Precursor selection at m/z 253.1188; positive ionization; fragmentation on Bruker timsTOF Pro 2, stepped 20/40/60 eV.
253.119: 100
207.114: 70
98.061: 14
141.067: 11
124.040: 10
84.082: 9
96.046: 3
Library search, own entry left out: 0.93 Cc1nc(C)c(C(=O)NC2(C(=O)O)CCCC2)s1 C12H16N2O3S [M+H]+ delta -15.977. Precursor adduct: [M+H]+. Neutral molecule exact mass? 252.1110. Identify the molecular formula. C12H16N2O4. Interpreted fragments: 207.114 C11H15N2O2+, 141.067 C6H9N2O2+, 124.040 C6H6NO2+, 98.061 C5H8NO+, 84.082 C5H10N+. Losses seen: CH2O2 (formic acid (or H2O + CO)) to 207.114. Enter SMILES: Cc1nc(C)c(C(=O)NC2(C(=O)O)CCCC2)o1. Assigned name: 1-(2,4-dimethyl-1,3-oxazole-5-amido)cyclopentane-1-carboxylic acid.
